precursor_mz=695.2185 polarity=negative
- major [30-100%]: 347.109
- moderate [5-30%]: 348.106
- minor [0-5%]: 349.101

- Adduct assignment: [2M-H]-
- What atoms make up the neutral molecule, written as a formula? C17H20N2O4S
- Which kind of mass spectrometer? Bruker timsTOF Pro 2
- Collision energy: 40 eV
- CCS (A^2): 255.5
